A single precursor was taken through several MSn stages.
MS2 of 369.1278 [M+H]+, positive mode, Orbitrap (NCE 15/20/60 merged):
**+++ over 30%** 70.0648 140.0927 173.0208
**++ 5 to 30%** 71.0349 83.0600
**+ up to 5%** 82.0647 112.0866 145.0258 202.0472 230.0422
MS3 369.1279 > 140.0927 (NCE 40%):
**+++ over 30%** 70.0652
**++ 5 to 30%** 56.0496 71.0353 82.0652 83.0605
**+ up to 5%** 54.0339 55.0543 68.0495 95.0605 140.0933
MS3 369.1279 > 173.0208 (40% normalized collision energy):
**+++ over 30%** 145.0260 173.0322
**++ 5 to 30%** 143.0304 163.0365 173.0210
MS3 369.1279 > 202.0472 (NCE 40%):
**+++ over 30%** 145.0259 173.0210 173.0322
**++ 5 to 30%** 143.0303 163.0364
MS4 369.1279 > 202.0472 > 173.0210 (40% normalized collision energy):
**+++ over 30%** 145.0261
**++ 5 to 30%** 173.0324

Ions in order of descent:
C15H16F3N6O2+ -(C10H6F3NO2)-> C5H10N5+
C15H16F3N6O2+ -(C7H12N6O)-> C8H4F3O+
C15H16F3N6O2+ -(C6H9N5O)-> C9H7F3NO+ -(CH3N)-> C8H4F3O+
- Which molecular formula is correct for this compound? C15H15F3N6O2
- Tentative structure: O=C(NCC(=O)N1CCCC1c1nn[nH]n1)c1ccc(C(F)(F)F)cc1
